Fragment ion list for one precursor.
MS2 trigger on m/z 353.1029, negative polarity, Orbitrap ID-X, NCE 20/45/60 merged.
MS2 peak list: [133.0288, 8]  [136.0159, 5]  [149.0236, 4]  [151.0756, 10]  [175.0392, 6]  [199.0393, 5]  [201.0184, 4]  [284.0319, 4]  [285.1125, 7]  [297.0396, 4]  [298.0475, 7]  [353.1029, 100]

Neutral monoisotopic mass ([M-H]-): 353.1029 + 1.0073 = 354.1102 Da
My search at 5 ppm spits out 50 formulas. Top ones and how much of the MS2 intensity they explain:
C18H20F2O3S +0.2 ppm, 100%
C20H18O6 -0.5 ppm, 100%
C13H18N6O4S -2.4 ppm, 100%
Candidate C20H18O6 preferred (-0.5 ppm, RDBE 12); candidates such as C18H20F2O3S achieve the same coverage only with more heteroatom kinds.
Proposed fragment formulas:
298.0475 C16H10O6-, loss of C4H7
297.0396 C16H9O6-, loss of butene (C4H8)
284.0319 C15H8O6-, loss of C5H9
199.0393 C12H7O3-, loss of C8H10O3
175.0392 C10H7O3-, loss of C10H10O3
149.0236 C8H5O3-, loss of C12H12O3
133.0288 C8H5O2-, loss of C12H12O4
Putative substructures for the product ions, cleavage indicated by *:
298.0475 *Cc1c(O)cc(O)c2c(=O)c(-c3ccc(O)cc3O)coc12
297.0396 *Cc1c(O)cc(O)c2c(=O)c(-c3ccc(O)cc3O)coc12
284.0319 *c1c(O)cc(O)c2c(=O)c(-c3ccc(O)cc3O)coc12
Biosynthetic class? Shikimates and Phenylpropanoids; Isoflavonoids
Top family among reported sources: Fabaceae
Top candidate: 2,3-Dehydrokievitone, C20H18O6, SMILES CC(C)=CCc1c(O)cc(O)c2c(=O)c(-c3ccc(O)cc3O)coc12
